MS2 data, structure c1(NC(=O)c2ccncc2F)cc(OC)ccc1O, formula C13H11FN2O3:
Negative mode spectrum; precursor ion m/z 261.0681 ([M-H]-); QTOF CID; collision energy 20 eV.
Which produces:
149.0116  104 <C7H3NO3-> / 164.0354  102 <C8H6NO3-> / 182.0475  28 <C11H6N2O-> / 198.0438  28 <C11H6N2O2-> / 226.0383  432 <C12H6N2O3-> / 241.0619  999 <C13H9N2O3-> / 246.0446  76 <C12H7FN2O3->
CCS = 222.1
